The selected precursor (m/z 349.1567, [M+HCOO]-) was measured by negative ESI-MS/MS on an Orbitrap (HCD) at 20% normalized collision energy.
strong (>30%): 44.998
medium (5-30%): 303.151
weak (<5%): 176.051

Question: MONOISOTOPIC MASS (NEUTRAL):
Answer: 304.1587
Question: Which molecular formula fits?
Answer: C17H21FN2O2
Question: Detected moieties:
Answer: alcohol; urea; benzene ring; pyrrolidine; aryl fluoride
Question: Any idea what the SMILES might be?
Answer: O=C(NC1CC1c1cccc(F)c1)N1C2CCC1C(CO)C2
Question: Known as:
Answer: N-[2-(3-fluorophenyl)cyclopropyl]-2-(hydroxymethyl)-7-azabicyclo[2.2.1]heptane-7-carboxamide
